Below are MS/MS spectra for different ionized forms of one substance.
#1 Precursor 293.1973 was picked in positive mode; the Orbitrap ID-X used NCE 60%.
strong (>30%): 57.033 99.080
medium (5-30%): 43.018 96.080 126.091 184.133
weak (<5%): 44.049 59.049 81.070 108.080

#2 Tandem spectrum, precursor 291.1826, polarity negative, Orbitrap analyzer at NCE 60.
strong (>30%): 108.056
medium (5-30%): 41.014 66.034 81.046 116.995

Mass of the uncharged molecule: 292.1900 from 293.1973 as [M+H]+; 292.1899 from 291.1826 as [M-H]-.
Question: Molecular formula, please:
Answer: C15H24N4O2
Question: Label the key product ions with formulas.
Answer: from the [M+H]+ precursor, 184.133 C10H18NO2+; 126.091 C7H12NO+; 99.080 C6H11O+; 96.080 C6H10N+; 57.033 C3H5O+
Question: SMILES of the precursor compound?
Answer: CC(Cn1cc(C2CC2)nn1)NC(=O)C1(C)CCCOC1
